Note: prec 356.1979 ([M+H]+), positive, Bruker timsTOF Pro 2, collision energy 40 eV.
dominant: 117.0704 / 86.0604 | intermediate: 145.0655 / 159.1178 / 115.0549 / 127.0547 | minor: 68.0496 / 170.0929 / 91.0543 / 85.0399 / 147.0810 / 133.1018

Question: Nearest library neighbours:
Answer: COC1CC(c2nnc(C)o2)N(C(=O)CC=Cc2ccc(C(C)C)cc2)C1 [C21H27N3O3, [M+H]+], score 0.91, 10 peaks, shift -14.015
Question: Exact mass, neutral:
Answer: 355.1896
Question: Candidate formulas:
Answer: C11H27FN7O3P (+2.6 ppm), C20H25N3O3 (+2.9 ppm), C13H30N3O6P (+9.6 ppm); 43 CHNOPSFCl formulas within 10 ppm
Question: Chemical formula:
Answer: C20H25N3O3
Question: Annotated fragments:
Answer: 145.0655 C10H9O+; 117.0704 C9H9+; 86.0604 C4H8NO+
Question: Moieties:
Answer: amide; alcohol; benzene ring; pyrrolidine
Question: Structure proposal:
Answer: Cc1noc(C2CC(O)CN2C(=O)CC=Cc2ccc(C(C)C)cc2)n1
